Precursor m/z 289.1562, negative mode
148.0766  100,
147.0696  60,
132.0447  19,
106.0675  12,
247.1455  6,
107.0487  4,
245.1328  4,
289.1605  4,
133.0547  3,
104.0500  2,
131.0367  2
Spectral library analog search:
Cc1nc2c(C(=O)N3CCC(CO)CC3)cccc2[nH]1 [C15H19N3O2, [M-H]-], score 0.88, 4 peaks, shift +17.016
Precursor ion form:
[M-H]-
Candidate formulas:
C16H22N2O3 (+1.5 ppm), C14H27O4P (-4.2 ppm), C11H22F4N2O2 (+6.0 ppm), C14H19FN6 (-7.1 ppm); 14 CHNOPSFCl formulas within 10 ppm
Molecular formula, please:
C16H22N2O3
Formula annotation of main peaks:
247.1455 C14H19N2O2-, 245.1328 C14H17N2O2-, 148.0766 C9H10NO-, 147.0696 C9H9NO-, 106.0675 C7H8N-
Neutral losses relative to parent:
C2H2O (ketene) to 247.1455
Suggested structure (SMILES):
CC(=O)Nc1ccc(CC(=O)NC2CCC(O)CC2)cc1
MS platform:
Bruker timsTOF Pro 2
Which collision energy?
40 eV
CCS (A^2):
169.3
